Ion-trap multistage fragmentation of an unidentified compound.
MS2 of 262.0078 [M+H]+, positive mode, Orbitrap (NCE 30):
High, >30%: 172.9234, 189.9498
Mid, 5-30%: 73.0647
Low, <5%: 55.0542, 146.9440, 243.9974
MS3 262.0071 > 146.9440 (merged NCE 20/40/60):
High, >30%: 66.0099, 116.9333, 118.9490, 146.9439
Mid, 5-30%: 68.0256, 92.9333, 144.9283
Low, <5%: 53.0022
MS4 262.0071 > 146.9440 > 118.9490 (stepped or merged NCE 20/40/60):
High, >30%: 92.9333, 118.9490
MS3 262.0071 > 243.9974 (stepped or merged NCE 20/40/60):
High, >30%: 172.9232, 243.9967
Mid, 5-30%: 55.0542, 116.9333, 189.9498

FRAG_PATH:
C9H13BrNO3+ -(C5H9NO2)-> C4H4BrO+ -(CO)-> C3H4Br+
C9H13BrNO3+ -(H2O)-> C9H11BrNO2+
Neutral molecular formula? C9H12BrNO3
Elucidated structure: CC(C)(CO)NC(=O)c1ccc(Br)o1
